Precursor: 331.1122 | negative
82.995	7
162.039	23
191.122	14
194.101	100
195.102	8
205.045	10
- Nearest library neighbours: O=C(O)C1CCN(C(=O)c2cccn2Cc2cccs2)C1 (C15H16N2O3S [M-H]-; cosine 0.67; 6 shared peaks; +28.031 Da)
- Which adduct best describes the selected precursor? [M-H]-
- Monoisotopic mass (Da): 332.1195
- Determine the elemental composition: C17H20N2O3S
- SMILES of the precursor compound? CC1(C(=O)O)CCCN(C(=O)c2cccn2Cc2cccs2)C1
- Instrument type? Bruker timsTOF Pro 2
- Which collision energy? 40 eV
- CCS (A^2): 250.8
